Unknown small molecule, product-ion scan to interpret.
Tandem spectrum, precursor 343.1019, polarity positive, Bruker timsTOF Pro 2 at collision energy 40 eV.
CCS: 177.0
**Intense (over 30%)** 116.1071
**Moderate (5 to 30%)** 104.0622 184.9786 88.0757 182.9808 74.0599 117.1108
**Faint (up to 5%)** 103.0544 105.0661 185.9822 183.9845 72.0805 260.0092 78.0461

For [M+H]+ the neutral molecule weighs 343.1019 - 1.0073 = 342.0946.
Allowing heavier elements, C15H23BrN2O2 fits at +1.0 ppm (RDBE 5).
My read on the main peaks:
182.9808 C8H8Br+, loss of C7H16N2O2
116.1071 C6H14NO+, loss of C9H10BrNO
104.0622 C8H8+, loss of C7H16BrN2O2
88.0757 C4H10NO+, loss of C11H14BrNO
74.0599 C3H8NO+, loss of C12H16BrNO
Here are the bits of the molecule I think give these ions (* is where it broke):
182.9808 *C(C)c1ccc(Br)cc1
116.1071 *CN(CCC)CCO
104.0622 *c1ccc(C(*)C)cc1
We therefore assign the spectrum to C(O)CN(CCC)CC(=O)NC(C)c1ccc(Br)cc1, a compound of formula C15H23BrN2O2.
No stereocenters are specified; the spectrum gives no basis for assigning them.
